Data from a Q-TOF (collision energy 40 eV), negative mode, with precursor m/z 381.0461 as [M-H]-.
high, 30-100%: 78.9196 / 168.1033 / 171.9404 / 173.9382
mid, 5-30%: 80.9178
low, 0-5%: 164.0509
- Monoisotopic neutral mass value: 382.0528
- Label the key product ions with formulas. 171.9404 C5H3BrNO-; 168.1033 C9H14NO2-; 78.9196 Br-
- Give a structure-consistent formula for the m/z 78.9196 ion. Br-
- Diagnostic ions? 78.9196 = bromide
- Suggest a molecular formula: C16H19BrN2O4
- Unsaturation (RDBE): 8
- Structure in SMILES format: O=C(O)C1CC2CCCCC2N1C(=O)Cn1cc(Br)ccc1=O
